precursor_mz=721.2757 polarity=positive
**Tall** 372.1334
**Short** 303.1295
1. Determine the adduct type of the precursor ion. [2M+Na]+
2. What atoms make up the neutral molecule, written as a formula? C17H20FN3O4
3. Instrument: Bruker timsTOF Pro 2
4. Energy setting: 40 eV
5. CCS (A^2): 254.3
